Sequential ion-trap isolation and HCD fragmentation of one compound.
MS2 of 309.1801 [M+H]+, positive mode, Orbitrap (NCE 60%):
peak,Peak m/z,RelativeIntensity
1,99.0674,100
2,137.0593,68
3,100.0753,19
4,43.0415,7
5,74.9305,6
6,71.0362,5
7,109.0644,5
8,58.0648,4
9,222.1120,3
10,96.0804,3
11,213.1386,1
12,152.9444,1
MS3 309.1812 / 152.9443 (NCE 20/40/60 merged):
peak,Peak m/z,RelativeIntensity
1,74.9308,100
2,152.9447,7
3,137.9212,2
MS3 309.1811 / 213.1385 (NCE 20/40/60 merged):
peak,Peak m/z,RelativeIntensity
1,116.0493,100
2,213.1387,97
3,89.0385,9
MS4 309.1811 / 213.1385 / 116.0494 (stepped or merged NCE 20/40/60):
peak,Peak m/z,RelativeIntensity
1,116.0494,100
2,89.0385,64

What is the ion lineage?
C16H25N2O4+, minus C2H8O4 gives C14H17N2+, minus C6H11N gives C8H6N+
- Molecular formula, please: C16H24N2O4
- Which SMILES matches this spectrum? COc1ccc(OCC(=O)NCCCN2CCOCC2)cc1
